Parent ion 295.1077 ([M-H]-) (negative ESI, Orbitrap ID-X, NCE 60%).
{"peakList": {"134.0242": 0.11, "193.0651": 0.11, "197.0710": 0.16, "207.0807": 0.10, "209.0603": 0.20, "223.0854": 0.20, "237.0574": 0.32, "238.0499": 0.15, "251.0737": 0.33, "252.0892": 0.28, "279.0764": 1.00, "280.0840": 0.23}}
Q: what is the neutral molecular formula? C17H16N2O3. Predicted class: Organoheterocyclic compounds > Azoles > Pyrazoles. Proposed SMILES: COc1ccc(-c2c(-c3ccc(O)cc3O)n[nH]c2C)cc1.
